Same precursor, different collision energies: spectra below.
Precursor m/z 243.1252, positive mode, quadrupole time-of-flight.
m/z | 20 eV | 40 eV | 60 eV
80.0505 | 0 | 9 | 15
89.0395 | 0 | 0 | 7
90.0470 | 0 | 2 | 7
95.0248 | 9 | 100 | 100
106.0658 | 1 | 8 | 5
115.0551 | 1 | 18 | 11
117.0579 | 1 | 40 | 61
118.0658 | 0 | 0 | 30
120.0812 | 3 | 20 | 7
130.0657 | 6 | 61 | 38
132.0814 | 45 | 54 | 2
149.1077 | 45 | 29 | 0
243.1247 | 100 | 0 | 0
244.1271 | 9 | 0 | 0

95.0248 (C4H3N2O+) becomes the base peak at high energy, while 243.1247 (C13H15N4O+) holds that role at low energy.
{"adduct": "[M+H]+", "fragments": "149.1077 C9H13N2+, 132.0814 C9H10N+, 130.0657 C9H8N+, 120.0812 C8H10N+, 118.0658 C8H8N+, 117.0579 C8H7N+, 115.0551 C9H7+, 95.0248 C4H3N2O+", "formula": "C13H14N4O", "smiles": "O=C(c1cnc[nH]1)N1CCCC1c1cccnc1"}
